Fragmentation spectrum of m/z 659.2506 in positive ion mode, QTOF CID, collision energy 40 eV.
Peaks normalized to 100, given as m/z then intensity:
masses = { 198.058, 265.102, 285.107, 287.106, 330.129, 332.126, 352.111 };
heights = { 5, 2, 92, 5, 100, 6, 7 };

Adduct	[2M+H]+
Neutral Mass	329.1209
Formula	C14H20FN3O3S
Fragments	198.058 C9H12NO2S+
Smiles	CN(C)S(=O)(=O)c1cccc(CN2CC(F)CC2C(N)=O)c1
